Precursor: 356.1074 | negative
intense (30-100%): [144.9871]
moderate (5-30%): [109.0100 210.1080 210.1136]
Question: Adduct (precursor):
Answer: [M-H]-
Question: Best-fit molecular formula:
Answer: C17H21ClFNO4
Question: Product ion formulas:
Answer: 210.1136 C11H16NO3-; 144.9871 C6H3ClFO-; 109.0100 C6H2FO-
Question: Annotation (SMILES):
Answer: O=C(O)CCC1CCCN(C(=O)CCOc2ccc(F)cc2Cl)C1
Question: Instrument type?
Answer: Bruker timsTOF Pro 2
Question: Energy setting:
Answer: 40 eV
Question: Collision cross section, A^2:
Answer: 188.5
